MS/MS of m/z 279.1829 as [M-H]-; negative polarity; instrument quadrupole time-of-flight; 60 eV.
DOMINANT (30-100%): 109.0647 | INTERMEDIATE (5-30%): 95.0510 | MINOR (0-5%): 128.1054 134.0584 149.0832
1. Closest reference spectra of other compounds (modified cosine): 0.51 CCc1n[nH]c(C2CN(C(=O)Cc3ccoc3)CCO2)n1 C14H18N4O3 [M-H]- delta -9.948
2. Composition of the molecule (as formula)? C14H24N4O2
3. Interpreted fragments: 149.0832 C7H9N4-, 109.0647 C7H9O-, 95.0510 C6H7O-
4. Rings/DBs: 5
